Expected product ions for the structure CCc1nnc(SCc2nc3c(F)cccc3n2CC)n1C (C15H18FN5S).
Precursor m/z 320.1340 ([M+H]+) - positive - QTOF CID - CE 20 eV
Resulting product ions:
112.088   10% (C5H10N3+); 177.083   100% (C10H10FN2+)
209.055   7% (C10H10FN2S+); 320.135   27% (C15H19FN5S+)
Collision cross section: 173.4
